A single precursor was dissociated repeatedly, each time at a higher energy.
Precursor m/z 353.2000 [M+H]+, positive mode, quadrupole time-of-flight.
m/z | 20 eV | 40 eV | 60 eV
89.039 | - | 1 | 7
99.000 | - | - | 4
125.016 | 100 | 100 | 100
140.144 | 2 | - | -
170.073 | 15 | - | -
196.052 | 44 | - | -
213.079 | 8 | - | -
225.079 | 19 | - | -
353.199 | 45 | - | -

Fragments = 225.079 C11H14ClN2O+; 196.052 C10H11ClNO+; 170.073 C9H13ClN+; 125.016 C7H6Cl+
Formula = C19H29ClN2O2
Smiles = c1ccc(Cl)c(CN(CC)C(=O)NCC2CCOC2C(C)(C)C)c1
